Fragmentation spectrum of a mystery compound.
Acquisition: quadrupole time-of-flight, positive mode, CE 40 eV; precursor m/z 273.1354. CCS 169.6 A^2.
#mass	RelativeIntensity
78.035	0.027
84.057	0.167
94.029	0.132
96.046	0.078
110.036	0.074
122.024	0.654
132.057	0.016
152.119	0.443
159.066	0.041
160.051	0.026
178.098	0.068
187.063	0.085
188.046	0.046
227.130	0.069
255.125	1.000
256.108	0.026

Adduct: [M+H]+
Formula: C14H16N4O2
Smiles: O=C(Nc1cc(C2CCCC2)[nH]n1)c1ccc(O)nc1
